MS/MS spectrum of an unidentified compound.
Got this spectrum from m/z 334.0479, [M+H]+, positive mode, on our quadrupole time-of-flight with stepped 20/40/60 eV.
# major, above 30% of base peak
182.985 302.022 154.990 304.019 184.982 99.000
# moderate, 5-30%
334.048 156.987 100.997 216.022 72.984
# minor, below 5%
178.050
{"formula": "C16H12ClNO5", "smiles": "C(=O)(Nc1cccc(C(=O)OC)c1)c1cc(Cl)c2c(c1)OCO2"}
